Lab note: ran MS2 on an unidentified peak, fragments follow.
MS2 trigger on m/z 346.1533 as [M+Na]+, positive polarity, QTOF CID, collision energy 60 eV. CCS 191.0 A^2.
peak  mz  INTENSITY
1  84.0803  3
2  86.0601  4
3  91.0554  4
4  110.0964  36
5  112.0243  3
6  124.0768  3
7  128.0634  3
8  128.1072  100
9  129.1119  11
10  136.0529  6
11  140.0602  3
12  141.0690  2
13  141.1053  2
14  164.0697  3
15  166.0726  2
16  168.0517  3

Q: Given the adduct [M+Na]+, what is the neutral mass? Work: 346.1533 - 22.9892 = 323.1641 Da.
Elemental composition C19H21N3O2 (+2.2 ppm, RDBE 11), picked from 28 formulas within 10 ppm.
Proposed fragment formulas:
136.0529 C6H6N3O+, loss of C13H15NaO
128.1072 C7H14NO+, loss of C12H7N2NaO
128.0634 C10H8+, loss of C9H13N3NaO2
110.0964 C7H12N+, loss of C12H9N2NaO2
91.0554 C7H7+, loss of C12H14N3NaO2
86.0601 C4H8NO+, loss of C15H13N2NaO
84.0803 C5H10N+, loss of C14H11N2NaO2
Each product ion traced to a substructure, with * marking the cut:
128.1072 *C(C)N1CC(C)C(O)C1
128.0634 *c1ccc2ccccc2c1
110.0964 *C1CN(C(*)C)CC1C
86.0601 *C1CN(*)CC1O
Structure: CC1CN(C(C)c2nnc(-c3ccc4ccccc4c3)o2)CC1O (C19H21N3O2).
Note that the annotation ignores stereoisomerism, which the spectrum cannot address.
